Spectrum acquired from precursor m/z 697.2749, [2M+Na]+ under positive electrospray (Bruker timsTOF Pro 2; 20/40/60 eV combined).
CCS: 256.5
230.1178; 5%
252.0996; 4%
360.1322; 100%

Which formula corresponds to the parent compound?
C19H19N3O3
Formula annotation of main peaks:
360.1322 C19H19N3NaO3+
SMILES:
O=C(CCc1nc(-c2ccoc2)no1)N1CCC(c2ccccc2)C1
Give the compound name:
3-[3-(furan-3-yl)-1,2,4-oxadiazol-5-yl]-1-(3-phenylpyrrolidin-1-yl)propan-1-one
